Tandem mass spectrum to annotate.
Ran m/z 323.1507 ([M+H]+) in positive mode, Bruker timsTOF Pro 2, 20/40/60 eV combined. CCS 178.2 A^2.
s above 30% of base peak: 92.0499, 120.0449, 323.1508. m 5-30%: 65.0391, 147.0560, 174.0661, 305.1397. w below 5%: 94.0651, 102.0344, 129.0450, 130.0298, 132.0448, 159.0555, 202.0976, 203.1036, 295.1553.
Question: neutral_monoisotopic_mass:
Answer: 322.1430
Question: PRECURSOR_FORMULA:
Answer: C18H19N4O2+
Question: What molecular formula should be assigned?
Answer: C18H18N4O2
Question: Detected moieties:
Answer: amide; benzene ring; pyridine; pyrimidine
Question: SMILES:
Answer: C(c1nc2ccccc2c(=O)[nH]1)N(CC)C(=O)c1ccnc(C)c1
